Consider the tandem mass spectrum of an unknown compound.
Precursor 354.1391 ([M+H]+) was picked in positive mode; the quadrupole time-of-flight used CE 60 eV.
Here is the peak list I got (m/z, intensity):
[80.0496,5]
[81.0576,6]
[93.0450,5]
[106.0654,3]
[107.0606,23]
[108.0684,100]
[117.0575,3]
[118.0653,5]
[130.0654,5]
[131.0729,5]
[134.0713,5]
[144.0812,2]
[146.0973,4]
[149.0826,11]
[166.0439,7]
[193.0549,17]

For [M+H]+ the neutral molecule weighs 354.1391 - 1.0073 = 353.1318.
formula_candidates=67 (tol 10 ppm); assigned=C18H19N5OS; error=+2.2 ppm; rdbe=12
Explained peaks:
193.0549 C8H9N4S+, loss of C10H11NO
149.0826 C7H9N4+, loss of C11H11NOS
146.0973 C10H12N+, loss of C8H8N4OS
131.0729 C9H9N+, loss of C9H11N4OS
130.0654 C9H8N+, loss of C9H12N4OS
118.0653 C8H8N+, loss of C10H12N4OS
106.0654 C7H8N+, loss of C11H12N4OS
81.0576 C5H7N+, loss of C13H13N4OS
80.0496 C5H6N+, loss of C13H14N4OS
Formula C18H19N5OS - structure Cc1cc(C)n2c(SCC(=O)N3c4ccccc4CC3C)nnc2n1.
Mirror-image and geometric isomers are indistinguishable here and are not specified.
